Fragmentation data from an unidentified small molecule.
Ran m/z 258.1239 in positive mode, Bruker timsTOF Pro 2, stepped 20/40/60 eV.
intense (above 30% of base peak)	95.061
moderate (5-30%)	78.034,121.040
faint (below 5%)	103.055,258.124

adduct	[M+H]+
formula	C14H15N3O2
smiles	O=C(Nc1ccncc1)NC(CO)c1ccccc1
